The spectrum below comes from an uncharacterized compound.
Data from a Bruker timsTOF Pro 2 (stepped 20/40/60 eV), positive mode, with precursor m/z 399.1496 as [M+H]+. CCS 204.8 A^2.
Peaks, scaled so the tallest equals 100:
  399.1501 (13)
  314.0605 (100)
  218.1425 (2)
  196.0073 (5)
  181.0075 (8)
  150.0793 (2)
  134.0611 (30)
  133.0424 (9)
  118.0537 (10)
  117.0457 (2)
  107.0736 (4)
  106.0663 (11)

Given [M+H]+, one obtains M = 399.1496 - 1.0073 = 398.1423 Da.
Formula: C20H22N4O3S, +2.7 ppm, RDBE 12 (one of 148 candidates at 10 ppm).
Fragment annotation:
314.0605 C15H12N3O3S+, loss of C5H11N
196.0073 C8H6NO3S+, loss of C12H17N3
181.0075 C7H5N2O2S+, loss of C13H18N2O
134.0611 C8H8NO+, loss of C12H15N3O2S
118.0537 C7H6N2+, loss of C13H17N2O3S
107.0736 C7H9N+, loss of C13H14N3O3S
106.0663 C7H8N+, loss of C13H15N3O3S
Bond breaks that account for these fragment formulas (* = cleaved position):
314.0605 *C(=O)c1ccc(NS(=O)(=O)c2c[nH]c3ncccc23)c(C)c1
196.0073 *C(=O)c1ccc(NS(*)(=O)=O)c(C)c1
181.0075 *S(=O)(=O)c1c[nH]c2ncccc12
118.0537 *c1c[nH]c2ncccc12
Confirmed: c1cc(C(=O)NC2CCCC2)cc(C)c1NS(=O)(=O)c1c[nH]c2ncccc12 (C20H22N4O3S).
